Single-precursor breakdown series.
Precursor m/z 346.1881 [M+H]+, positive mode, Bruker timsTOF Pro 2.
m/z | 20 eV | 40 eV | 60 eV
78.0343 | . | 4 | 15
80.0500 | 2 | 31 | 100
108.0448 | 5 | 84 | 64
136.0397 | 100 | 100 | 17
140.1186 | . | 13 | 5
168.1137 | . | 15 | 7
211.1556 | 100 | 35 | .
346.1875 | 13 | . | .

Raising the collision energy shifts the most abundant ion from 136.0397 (C7H6NO2+) to 80.0500 (C5H6N+).
FRAGMENTS	211.1556 C10H19N4O+; 168.1137 C8H14N3O+; 140.1186 C7H14N3+; 136.0397 C7H6NO2+; 108.0448 C6H6NO+; 80.0500 C5H6N+; 78.0343 C5H4N+
FORMULA	C17H23N5O3
SMILES	CC(C)(C)c1n[nH]c(C2CN(C(=O)Cn3ccccc3=O)CCO2)n1
